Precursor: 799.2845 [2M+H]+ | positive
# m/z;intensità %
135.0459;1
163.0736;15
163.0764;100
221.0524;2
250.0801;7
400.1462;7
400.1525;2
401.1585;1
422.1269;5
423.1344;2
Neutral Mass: 399.1394
Formula: C21H19F2N3O3
Smiles: Cc1cc(C(=O)NCc2ccc3c(c2)OCCCO3)nn1-c1c(F)cccc1F
Instrument: Bruker timsTOF Pro 2
Collision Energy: 40 eV
Ccs: 280.6
